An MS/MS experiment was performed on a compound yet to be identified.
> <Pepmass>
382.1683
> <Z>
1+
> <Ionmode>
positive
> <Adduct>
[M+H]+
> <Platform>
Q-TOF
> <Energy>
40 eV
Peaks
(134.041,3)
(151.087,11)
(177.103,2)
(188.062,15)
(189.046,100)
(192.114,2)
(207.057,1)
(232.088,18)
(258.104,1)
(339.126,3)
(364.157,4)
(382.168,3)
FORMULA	C20H20FN5O2
SMILES	COc1ccnc(N2CCN(C(=O)c3ccn(-c4cccc(F)c4)n3)CC2)c1
